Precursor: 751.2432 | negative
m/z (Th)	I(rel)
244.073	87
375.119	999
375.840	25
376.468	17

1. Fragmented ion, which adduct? [2M-H]-
2. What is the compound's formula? C19H21FN2O3S
3. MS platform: Bruker timsTOF Pro 2
4. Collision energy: 60 eV
5. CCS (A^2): 270.7
